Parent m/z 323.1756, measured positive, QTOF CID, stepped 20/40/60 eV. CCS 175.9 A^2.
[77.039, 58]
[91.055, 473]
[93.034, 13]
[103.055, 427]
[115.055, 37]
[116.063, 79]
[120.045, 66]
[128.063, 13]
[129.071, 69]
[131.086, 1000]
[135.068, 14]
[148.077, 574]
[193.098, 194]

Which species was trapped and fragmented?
[M+H]+
Formula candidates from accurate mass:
C12H24ClFN6O (-0.3 ppm), C20H22N2O2 (+0.6 ppm), C12H26N4O4S (+2.6 ppm), C15H23ClN6 (+3.3 ppm); 29 CHNOPSFCl formulas within 10 ppm
State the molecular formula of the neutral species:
C20H22N2O2
What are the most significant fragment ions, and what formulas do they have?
148.077 C9H10NO+, 131.086 C10H11+, 91.055 C7H7+
Informative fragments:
77.039 = phenyl
Q: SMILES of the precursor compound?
O=C(CN1CCOc2ccccc21)NC1(c2ccccc2)CCC1
